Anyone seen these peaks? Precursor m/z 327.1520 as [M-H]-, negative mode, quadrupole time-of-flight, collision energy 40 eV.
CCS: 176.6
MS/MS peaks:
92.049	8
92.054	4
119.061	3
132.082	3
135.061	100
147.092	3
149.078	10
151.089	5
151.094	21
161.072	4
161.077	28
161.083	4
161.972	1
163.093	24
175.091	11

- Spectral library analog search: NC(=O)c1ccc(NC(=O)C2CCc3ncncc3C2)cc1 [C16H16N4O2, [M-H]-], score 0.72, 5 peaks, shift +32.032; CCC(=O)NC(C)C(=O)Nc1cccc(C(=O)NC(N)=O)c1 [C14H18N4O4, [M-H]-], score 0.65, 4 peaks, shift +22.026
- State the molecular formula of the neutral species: C19H21FN2O2
- Substructure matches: carboxylic acid, tertiary amine, benzene ring, pyridine, pyrrolidine, aryl fluoride
- Known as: 2-{[3-(3-fluorophenyl)-2,2-dimethylpyrrolidin-1-yl]methyl}pyridine-3-carboxylic acid
- What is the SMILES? CC1(C)C(c2cccc(F)c2)CCN1Cc1ncccc1C(=O)O
